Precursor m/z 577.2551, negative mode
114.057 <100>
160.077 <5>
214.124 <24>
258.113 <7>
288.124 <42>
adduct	[2M-H]-
formula	C16H19NO4
groups	carboxylic acid; amide; benzene ring; pyrrolidine
smiles	C(=O)(O)C1CCN(C(=O)CC2OCCc3ccccc32)C1
instrument	Bruker timsTOF Pro 2
collision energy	60 eV
ccs	232.5
